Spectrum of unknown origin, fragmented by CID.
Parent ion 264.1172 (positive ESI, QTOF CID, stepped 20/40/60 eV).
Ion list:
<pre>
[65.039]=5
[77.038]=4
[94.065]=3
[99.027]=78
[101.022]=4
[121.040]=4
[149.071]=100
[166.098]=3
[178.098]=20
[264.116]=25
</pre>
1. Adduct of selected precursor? [M+H-H2O]+
2. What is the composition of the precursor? C13H18N3OS+
3. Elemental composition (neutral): C13H19N3O2S
4. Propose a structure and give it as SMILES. O=C(NCC1(O)CCSC1)c1[nH]nc2c1CCCC2
